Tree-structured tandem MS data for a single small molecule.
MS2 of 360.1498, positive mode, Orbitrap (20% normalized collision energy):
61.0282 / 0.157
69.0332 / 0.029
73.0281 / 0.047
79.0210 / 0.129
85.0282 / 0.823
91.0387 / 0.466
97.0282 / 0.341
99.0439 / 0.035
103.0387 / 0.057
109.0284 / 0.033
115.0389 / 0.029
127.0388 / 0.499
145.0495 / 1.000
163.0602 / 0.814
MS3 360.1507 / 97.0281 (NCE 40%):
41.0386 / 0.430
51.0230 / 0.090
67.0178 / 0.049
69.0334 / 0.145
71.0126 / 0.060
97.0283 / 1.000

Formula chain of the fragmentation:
C12H26NO11+, minus C7H21NO9 gives C5H5O2+
{"adduct": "[M+NH4]+", "formula": "C12H22O11", "class": "Lipids and lipid-like molecules > Fatty Acyls > Fatty acyl glycosides", "smiles": "O=CC(O)C(O)C(O)C(O)COC1OC(CO)C(O)C(O)C1O", "name": "Melibiose, pure"}
